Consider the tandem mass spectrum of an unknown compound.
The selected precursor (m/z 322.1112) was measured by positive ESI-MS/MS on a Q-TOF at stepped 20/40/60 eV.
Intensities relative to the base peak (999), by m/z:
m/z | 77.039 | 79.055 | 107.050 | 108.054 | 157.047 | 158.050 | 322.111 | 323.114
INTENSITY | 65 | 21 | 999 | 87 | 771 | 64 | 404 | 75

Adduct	[M+H]+
Formula	C14H13F2N5O2
Smiles	CN(Cc1ccc(OC(F)F)cc1)c1nc(=O)c2cn[nH]c2[nH]1
